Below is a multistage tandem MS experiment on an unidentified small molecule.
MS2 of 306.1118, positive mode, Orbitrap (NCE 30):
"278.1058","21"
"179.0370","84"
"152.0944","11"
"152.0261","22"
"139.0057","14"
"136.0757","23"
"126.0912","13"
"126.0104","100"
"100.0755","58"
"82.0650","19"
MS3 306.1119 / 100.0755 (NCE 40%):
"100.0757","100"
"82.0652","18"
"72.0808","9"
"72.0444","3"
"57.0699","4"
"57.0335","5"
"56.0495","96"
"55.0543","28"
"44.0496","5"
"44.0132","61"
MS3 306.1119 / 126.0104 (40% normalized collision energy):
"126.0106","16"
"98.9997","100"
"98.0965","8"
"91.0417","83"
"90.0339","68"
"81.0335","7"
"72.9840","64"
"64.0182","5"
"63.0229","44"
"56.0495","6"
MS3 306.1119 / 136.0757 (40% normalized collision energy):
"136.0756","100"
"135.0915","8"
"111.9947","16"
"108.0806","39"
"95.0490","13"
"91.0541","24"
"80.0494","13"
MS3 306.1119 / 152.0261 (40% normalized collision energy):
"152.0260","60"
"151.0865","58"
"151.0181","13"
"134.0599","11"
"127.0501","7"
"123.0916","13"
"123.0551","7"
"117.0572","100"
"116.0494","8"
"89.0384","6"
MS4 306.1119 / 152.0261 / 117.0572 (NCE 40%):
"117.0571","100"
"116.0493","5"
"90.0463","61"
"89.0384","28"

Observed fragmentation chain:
C14H17ClN5O+, minus C9H7ClN4 gives C5H10NO+
C14H17ClN5O+, minus C8H12N4O gives C6H5ClN+
adduct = [M+H]+
formula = C14H16ClN5O
smiles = O=C1CCCCN1Cc1cn(Cc2cncc(Cl)c2)nn1
